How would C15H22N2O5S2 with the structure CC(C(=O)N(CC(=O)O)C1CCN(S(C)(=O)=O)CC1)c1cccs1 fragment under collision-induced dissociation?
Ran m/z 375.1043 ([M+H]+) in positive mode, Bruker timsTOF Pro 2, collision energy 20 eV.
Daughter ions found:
mz:
111.027 113.022 162.059 191.086 237.091 239.086 375.104
Abund:
1.000 0.035 0.109 0.051 0.672 0.036 0.038
annotation:
[C6H7S+] [C5H5O3+] [C6H12NO2S+] - [C8H17N2O4S+] [C11H15N2O2S+] [C15H23N2O5S2+]
CCS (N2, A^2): 182.7
